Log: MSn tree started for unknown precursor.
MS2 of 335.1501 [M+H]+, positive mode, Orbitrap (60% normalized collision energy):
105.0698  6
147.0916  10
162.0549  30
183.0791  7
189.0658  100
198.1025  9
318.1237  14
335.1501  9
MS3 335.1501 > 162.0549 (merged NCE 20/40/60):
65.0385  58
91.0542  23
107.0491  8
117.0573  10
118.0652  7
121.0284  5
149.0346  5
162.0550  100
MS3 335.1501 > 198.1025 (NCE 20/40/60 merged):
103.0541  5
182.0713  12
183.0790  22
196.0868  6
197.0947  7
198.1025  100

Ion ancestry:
C19H19N4O2+ -(C7H7NO2)-> C12H12N3+
Question: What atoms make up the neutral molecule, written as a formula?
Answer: C19H18N4O2
Question: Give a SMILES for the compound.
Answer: Cc1cc(C)cc(Nc2nccc(Nc3ccc(C(=O)O)cc3)n2)c1
